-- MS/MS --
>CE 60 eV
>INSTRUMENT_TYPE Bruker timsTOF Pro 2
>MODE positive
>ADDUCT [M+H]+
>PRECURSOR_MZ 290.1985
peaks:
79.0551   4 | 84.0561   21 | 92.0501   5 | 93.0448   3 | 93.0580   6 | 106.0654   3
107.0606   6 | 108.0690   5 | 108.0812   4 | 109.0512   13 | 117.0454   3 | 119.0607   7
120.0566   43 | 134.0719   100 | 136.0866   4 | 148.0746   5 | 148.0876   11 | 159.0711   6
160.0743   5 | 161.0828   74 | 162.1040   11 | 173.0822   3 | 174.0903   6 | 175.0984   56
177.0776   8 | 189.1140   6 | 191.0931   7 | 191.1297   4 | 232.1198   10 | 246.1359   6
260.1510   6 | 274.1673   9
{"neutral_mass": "289.1903", "fragments": "274.1673 C14H20N5O+; 246.1359 C12H16N5O+; 232.1198 C11H14N5O+; 189.1140 C10H13N4+; 175.0984 C9H11N4+", "formula": "C15H23N5O", "groups": "amide; pyrimidine", "smiles": "c1c(C(=O)N(CC)CC)nc2nc(C)nn2c1C(C)(C)C"}
